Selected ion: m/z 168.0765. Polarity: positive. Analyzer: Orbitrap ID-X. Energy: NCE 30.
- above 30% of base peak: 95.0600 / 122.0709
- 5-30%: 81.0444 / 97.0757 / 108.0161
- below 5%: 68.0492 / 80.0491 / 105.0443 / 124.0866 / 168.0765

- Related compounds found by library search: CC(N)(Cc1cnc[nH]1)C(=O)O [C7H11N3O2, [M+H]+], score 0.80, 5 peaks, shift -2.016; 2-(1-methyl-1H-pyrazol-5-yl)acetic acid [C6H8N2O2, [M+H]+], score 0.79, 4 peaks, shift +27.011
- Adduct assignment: [M+H]+
- Mass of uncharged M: 167.0695
- Possible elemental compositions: C7H9N3O2 (-1.5 ppm)
- MolecularFormula: C7H9N3O2
- Precursor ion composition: C7H10N3O2+
- Inferred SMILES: c1(C)cc(C(=O)O)nc(NC)n1
